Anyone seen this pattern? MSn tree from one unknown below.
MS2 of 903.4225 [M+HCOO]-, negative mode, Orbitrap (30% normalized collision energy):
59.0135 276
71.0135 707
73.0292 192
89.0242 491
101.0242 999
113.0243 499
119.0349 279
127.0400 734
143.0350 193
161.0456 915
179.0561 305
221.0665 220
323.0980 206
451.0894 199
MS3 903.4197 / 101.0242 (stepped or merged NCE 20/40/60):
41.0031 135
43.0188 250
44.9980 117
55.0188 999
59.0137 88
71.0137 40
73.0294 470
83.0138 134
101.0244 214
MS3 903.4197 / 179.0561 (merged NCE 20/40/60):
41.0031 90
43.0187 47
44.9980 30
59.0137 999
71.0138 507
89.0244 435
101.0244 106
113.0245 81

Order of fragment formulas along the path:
C43H67O20-, minus C39H62O17 gives C4H5O3-
C43H67O20-, minus C37H56O14 gives C6H11O6-
Candidate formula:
C42H66O18
Structural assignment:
COC1CC(OC2CCC3(C)C(CCC4C3CCC3(C)C(C5=CC(=O)OC5)C(O)CC43O)C2)OC(C)C1OC1OC(COC2OC(CO)C(O)C(O)C2O)C(O)C(O)C1O
